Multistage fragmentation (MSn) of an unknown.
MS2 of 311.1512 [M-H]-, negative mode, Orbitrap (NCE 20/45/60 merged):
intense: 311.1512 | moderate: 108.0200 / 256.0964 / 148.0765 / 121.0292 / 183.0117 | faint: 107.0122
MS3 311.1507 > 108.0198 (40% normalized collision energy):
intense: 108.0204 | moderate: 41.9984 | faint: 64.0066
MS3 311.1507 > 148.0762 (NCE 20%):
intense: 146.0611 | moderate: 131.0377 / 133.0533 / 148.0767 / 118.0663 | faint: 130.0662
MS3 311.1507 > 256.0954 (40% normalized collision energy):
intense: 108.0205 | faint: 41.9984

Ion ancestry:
C17H19N4O2- -(C13H17NO)-> C4H2N3O-
C17H19N4O2- -(C8H9N3O)-> C9H10NO-
C17H19N4O2- -(C4H7)-> C13H12N4O2-
Assigned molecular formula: C17H20N4O2
What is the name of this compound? N4-[1-(cyclopropylmethyl)-1H-pyrazol-4-yl]-N1,N1-dimethylbenzene-1,4-dicarboxamide
Predicted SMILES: CN(C)C(=O)c1ccc(C(=O)Nc2cnn(CC3CC3)c2)cc1
